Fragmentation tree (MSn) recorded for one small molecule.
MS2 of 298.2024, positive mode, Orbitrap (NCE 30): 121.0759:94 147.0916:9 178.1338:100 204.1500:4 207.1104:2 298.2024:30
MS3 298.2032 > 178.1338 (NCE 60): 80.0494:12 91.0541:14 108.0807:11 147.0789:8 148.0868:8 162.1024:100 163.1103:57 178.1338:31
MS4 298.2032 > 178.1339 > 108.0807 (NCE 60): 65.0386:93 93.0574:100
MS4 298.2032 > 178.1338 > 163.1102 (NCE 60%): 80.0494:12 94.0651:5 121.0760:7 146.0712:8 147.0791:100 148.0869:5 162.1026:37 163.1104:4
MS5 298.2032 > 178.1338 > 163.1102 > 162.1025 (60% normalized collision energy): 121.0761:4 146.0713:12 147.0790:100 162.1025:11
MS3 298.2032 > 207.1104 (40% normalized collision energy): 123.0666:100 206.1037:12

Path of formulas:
C17H24N5+ -(C7H8N2)-> C10H16N3+ -(CH3)-> C9H13N3+ -(H)-> C9H12N3+
{"adduct": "[M+H]+", "formula": "C17H23N5", "smiles": "CCc1cc(CC)nc(N2CCN(c3ccccn3)CC2)n1"}
